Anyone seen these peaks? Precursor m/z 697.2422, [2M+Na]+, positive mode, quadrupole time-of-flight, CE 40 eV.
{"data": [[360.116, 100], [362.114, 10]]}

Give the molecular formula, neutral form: C16H20FN3O2S. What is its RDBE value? 8.
